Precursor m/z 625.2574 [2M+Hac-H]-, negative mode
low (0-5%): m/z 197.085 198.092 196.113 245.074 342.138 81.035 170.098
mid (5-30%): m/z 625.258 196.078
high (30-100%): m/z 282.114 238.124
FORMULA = C17H17NO3
FRAGMENTS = 282.114 C17H16NO3-, 238.124 C16H16NO-, 196.078 C13H10NO-
RDBE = 10
SMILES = O=C(O)c1coc(CN2CC3CC2(c2ccccc2)C3)c1
INSTRUMENT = Bruker timsTOF Pro 2
COLLISION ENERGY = stepped 20/40/60 eV
CCS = 252.4
